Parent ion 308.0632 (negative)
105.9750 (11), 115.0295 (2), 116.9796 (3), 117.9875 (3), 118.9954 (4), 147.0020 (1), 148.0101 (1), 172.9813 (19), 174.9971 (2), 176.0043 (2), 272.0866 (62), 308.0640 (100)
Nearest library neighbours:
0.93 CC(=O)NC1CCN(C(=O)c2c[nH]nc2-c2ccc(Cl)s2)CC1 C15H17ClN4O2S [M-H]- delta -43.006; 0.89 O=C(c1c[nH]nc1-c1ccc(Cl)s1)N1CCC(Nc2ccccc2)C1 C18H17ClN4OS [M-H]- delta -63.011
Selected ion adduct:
[M-H]-
What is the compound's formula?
C14H16ClN3OS
What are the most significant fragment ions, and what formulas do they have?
272.0866 C14H14N3OS-; 172.9813 C8HN2OS-
Candidate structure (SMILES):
CC1CCN(C(=O)c2c[nH]nc2-c2ccc(Cl)s2)CC1
Name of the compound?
1-[3-(5-chlorothiophen-2-yl)-1H-pyrazole-4-carbonyl]-4-methylpiperidine
Instrument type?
Bruker timsTOF Pro 2
Which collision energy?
stepped 20/40/60 eV
Collision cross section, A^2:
171.4
